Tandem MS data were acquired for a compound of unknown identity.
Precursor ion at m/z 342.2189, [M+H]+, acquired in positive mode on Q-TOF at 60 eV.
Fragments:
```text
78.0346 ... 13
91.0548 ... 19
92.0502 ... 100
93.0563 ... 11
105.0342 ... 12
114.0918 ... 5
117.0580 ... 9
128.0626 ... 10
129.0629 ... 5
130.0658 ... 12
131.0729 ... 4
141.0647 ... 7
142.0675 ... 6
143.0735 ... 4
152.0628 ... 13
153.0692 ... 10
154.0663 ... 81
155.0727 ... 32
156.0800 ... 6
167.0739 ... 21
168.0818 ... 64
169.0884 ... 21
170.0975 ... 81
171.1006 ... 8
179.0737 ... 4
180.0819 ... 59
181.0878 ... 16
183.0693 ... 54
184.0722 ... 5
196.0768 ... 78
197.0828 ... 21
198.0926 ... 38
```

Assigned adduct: [M+H]+. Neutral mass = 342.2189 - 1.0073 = 341.2116 Da.
The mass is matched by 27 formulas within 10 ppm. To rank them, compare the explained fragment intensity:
C20H27N3O2 +3.8 ppm, 83%
C25H27N -8.0 ppm, 60%
C11H29FN7O2P +3.5 ppm, 53%
C10H25F2N9O2 +5.0 ppm, 48%
The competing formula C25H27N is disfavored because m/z 196.0768, explained by C20H27N3O2 as C13H10NO+, is not a subformula ion of it.
Fragment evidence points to C20H27N3O2; deviation +3.8 ppm, 9 rings plus double bonds.
Going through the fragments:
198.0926 C13H12NO+, loss of C7H16N2O
196.0768 C13H10NO+, loss of C7H18N2O
183.0693 C12H9NO+, loss of C8H19N2O
180.0819 C13H10N+, loss of C7H18N2O2
170.0975 C12H12N+, loss of C8H16N2O2
168.0818 C12H10N+, loss of C8H18N2O2
167.0739 C12H9N+, loss of C8H19N2O2
154.0663 C11H8N+, loss of C9H20N2O2
92.0502 C6H6N+, loss of C14H22N2O2
Each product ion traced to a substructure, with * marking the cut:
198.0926 *Cc1cccc(OCc2ccccn2)c1
196.0768 *Cc1cccc(OCc2ccccn2)c1
183.0693 *c1cccc(OCc2ccccn2)c1
92.0502 *Cc1ccccn1
Annotation: CCN1CCOC(CNCc2cccc(OCc3ccccn3)c2)C1, C20H27N3O2
